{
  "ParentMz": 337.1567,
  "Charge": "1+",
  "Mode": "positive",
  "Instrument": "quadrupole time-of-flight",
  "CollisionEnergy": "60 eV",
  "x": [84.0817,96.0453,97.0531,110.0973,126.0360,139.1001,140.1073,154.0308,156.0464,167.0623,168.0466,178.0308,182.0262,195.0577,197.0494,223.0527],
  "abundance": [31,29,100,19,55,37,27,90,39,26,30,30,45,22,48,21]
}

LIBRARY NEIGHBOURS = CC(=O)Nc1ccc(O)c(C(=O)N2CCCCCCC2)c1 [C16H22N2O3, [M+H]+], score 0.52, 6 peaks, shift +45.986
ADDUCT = [M+H]+
NEUTRAL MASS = 336.1485
CANDIDATE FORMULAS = C17H21FN2O4 (+2.6 ppm), C16H26ClFO4 (-2.8 ppm), C14H22F6O2 (-8.9 ppm); 53 CHNOPSFCl formulas within 10 ppm
FORMULA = C17H21FN2O4
PRECURSOR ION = C17H22FN2O4+
SMILES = COc1cc(OC)c(NC(=O)c2oc(CC(C)C)nc2C)cc1F
